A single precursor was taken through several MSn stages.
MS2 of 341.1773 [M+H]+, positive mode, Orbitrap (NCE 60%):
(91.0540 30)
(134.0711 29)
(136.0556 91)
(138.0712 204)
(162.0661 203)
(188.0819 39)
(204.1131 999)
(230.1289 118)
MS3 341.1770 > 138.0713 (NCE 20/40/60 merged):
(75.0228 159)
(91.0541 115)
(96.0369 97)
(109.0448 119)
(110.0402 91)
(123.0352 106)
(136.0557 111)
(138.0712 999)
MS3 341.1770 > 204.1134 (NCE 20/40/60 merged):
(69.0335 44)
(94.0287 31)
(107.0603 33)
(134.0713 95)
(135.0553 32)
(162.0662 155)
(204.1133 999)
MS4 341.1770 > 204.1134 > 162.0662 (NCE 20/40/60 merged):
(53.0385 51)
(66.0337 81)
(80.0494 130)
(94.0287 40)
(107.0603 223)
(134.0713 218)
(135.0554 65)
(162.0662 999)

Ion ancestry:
C19H22FN4O+ -(C11H13N3O)-> C8H9FN+
C19H22FN4O+ -(C8H8FN)-> C11H14N3O+ -(C3H6)-> C8H8N3O+
1. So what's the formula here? C19H21FN4O
2. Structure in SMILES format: c12nc(N3CCN(c4ccc(F)cc4)CC3)ncc1C(=O)CC(C)C2
